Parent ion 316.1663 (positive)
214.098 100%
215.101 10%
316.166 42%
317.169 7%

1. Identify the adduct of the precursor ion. [M+H]+
2. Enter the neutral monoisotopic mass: 315.1583
3. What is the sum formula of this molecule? C17H21N3O3
4. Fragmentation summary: 214.098 C12H12N3O+
5. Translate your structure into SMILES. C1CCOC(CC(=O)Nc2cc(C)nn2-c2ccccc2C)O1
6. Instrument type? Bruker timsTOF Pro 2
7. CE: 20 eV
8. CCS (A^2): 169.9
